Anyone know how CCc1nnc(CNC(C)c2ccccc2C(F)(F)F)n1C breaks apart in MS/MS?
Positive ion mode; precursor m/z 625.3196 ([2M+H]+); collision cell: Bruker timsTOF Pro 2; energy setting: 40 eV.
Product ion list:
112.087=0.51 "C5H10N3+"
124.088=0.05 "C6H10N3+"
141.114=0.16 "C6H13N4+"
313.164=1.00 "C15H20F3N4+"
Ion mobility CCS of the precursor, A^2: 235.7
